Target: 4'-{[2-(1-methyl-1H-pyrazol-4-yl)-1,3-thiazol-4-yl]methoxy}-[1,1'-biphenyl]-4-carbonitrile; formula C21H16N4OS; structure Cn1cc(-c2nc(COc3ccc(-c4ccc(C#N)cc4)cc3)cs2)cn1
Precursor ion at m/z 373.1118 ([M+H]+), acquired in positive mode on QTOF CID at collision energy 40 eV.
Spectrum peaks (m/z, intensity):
S (above 30% of base peak): 108.0561; 178.0439 [C8H8N3S+] | M (5-30%): 70.9962 | W (below 5%): 162.0128 [C7H4N3S+]; 163.0202
CCS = 200.2
